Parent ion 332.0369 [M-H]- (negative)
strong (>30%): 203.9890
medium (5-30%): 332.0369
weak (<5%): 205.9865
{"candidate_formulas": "C13H16ClNO5S (+1.2 ppm), C14H17ClFNOS2 (+5.3 ppm), C11H13ClFN5O2S (-6.2 ppm), C14H11N3O5S (+6.7 ppm), C12H17ClN3O2PS (-7.8 ppm); 92 CHNOPSFCl formulas within 10 ppm", "formula": "C13H16ClNO5S", "groups": "carboxylic acid, sulfonamide, benzene ring, aryl chloride", "smiles": "Cc1ccc(Cl)c(S(=O)(=O)NC2(CC(=O)O)CCOC2)c1", "instrument": "Bruker timsTOF Pro 2", "collision_energy": "20 eV", "ccs": "168.3"}
